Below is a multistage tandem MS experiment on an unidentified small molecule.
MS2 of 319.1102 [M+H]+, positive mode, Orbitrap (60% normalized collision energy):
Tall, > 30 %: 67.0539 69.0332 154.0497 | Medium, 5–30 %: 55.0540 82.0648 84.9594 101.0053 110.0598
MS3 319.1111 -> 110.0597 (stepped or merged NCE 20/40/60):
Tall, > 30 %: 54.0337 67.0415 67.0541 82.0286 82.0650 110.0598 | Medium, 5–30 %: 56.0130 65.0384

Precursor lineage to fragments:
C16H19N2O3S+ -(C10H11NO2S)-> C6H8NO+
FORMULA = C16H18N2O3S
SMILES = O=C(c1cc(C2CC2)on1)N1CCC(Oc2ccsc2)CC1
